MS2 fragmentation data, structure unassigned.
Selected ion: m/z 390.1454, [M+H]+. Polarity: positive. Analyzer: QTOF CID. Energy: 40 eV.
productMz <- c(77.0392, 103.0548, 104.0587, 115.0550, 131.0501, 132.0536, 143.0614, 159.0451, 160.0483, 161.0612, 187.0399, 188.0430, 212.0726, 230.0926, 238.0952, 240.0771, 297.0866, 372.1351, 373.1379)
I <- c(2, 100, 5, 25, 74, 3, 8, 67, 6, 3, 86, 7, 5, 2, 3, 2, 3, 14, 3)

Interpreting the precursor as [M+H]+ gives M = 390.1454 - 1.0073, i.e. 389.1381 Da.
Q: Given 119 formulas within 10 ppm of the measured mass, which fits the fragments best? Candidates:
C13H21FN7O4P +1.2 ppm, 99%
C22H19N3O4 +1.5 ppm, 97%
C19H20FN3O5 -1.5 ppm, 95%
C12H17F2N9O4 +2.5 ppm, 99%
C14H23N5O6S +3.1 ppm, 98%
Result: C22H19N3O4 (+1.5 ppm, RDBE 15). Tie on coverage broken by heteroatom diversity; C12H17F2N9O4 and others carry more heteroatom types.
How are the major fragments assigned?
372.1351 C22H18N3O3+, loss of water (H2O)
187.0399 C11H7O3+, loss of C11H13N3O
159.0451 C10H7O2+, loss of C12H13N3O2
143.0614 C9H7N2+, loss of C13H13NO4
131.0501 C9H7O+, loss of C13H13N3O3
115.0550 C9H7+, loss of C13H13N3O4
103.0548 C8H7+, loss of C14H13N3O4
Annotation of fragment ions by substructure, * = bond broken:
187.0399 *C(=O)c1cc(=O)c2cc(C)ccc2o1
159.0451 *c1cc(=O)c2cc(C)ccc2o1
Compound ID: N-(1,5-dimethyl-3-oxo-2-phenyl-2,3-dihydro-1H-pyrazol-4-yl)-6-methyl-4-oxo-4H-chromene-2-carboxamide; molecular formula C22H19N3O4; SMILES Cc1ccc2oc(C(=O)Nc3c(C)n(C)n(-c4ccccc4)c3=O)cc(=O)c2c1
